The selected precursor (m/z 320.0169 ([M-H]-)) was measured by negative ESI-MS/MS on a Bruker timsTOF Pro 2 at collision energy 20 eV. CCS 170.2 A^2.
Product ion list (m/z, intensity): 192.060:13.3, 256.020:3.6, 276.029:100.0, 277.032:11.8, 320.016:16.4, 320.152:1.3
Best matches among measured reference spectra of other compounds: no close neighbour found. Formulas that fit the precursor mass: C12H13ClFNO4S (+1.2 ppm), C18H5F2NO3 (+1.3 ppm), C8H11F4N3O2S2 (+4.0 ppm), C12H7F4NO5 (-5.8 ppm), C12H8ClN5O4 (-7.2 ppm); 85 CHNOPSFCl formulas within 10 ppm. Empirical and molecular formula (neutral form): C12H13ClFNO4S. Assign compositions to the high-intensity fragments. 276.029 C11H12ClFNO2S-, 256.020 C11H11ClNO2S-. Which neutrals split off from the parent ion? CO2 (carbon dioxide) to 276.029. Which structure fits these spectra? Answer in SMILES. CC1CN(S(=O)(=O)c2c(F)cccc2Cl)CC1C(=O)O.
